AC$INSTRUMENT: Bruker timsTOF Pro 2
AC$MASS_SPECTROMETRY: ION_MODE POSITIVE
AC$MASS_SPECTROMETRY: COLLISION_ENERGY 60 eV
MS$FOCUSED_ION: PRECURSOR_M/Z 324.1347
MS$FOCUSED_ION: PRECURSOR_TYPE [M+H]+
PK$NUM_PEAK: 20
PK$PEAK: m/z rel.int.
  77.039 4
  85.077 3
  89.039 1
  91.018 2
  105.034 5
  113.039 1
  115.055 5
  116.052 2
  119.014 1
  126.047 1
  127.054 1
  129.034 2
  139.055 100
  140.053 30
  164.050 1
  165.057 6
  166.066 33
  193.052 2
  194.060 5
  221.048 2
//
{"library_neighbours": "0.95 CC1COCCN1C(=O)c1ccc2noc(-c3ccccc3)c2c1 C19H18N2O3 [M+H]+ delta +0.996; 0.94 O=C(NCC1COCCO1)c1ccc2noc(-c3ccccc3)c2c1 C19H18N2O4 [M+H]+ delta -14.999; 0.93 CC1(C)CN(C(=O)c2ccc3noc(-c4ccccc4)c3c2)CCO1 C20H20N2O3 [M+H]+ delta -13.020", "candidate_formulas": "C18H17N3O3 (+1.3 ppm), C10H22ClN7OS (-6.4 ppm), C14H13N9O (+9.6 ppm); 43 CHNOPSFCl formulas within 10 ppm", "formula": "C18H17N3O3", "precursor_ion": "C18H18N3O3+", "fragments": "194.060 C13H8NO+, 166.066 C12H8N+, 165.057 C12H7N+, 105.034 C7H5O+, 77.039 C6H5+", "diagnostic_ions": "105.034 = benzoyl, 77.039 = phenyl", "smiles": "O=C(N)CCCNC(=O)c1ccc2noc(-c3ccccc3)c2c1"}
